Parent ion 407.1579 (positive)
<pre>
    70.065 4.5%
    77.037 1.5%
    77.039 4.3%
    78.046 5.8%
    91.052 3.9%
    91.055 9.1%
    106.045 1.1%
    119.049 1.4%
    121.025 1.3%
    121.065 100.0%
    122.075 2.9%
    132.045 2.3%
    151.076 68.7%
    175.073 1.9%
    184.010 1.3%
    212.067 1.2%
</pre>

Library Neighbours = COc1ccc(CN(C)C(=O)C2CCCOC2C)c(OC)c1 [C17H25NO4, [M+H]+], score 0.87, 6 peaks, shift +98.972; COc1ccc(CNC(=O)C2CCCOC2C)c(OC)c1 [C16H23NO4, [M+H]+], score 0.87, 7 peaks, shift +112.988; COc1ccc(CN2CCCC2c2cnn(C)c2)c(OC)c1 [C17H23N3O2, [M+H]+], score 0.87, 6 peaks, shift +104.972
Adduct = [M+Na]+
Neutral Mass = 384.1685
Formula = C21H24N2O5
Precursor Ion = C21H24N2NaO5+
Smiles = COc1ccc(CN2C(=O)NC3CC2(C)Oc2c(OC)cccc23)c(OC)c1
Instrument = Bruker timsTOF Pro 2
Collision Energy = 60 eV
Ccs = 195.1
